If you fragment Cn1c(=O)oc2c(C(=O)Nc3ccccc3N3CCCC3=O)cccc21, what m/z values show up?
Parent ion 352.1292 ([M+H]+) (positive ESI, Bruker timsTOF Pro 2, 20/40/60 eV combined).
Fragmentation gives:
# tall, above 30% of base peak
176.0349 / 159.0921 / 120.0450
# medium, 5-30%
352.1300 / 334.1198 / 148.0399
# short, below 5%
306.1244 / 92.0503
CCS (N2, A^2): 182.4
